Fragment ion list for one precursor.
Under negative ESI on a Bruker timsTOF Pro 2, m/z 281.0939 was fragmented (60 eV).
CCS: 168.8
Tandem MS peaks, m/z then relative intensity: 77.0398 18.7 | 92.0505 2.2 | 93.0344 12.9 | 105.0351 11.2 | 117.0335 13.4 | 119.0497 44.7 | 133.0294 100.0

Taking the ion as [M-H]-, the neutral mass is 281.0939 + 1.0073 = 282.1012 Da.
Taking C16H14N2O3 from the 32 candidates at 10 ppm (+2.6 ppm error, RDBE 11).
Candidate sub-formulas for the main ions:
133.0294 C8H5O2-, loss of C8H8N2O
119.0497 C8H7O-, loss of C8H6N2O2
117.0335 C8H5O-, loss of C8H8N2O2
105.0351 C7H5O-, loss of C9H8N2O2
93.0344 C6H5O-, loss of C10H8N2O2
77.0398 C6H5-, loss of C10H8N2O3
Parts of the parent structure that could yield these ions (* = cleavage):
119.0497 *C1COc2ccccc21
117.0335 *C1COc2ccccc21
93.0344 *Oc1ccccc1*
Hence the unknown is NC(=O)c1cccc(NC(=O)C2COc3ccccc32)c1, corresponding to C16H14N2O3.
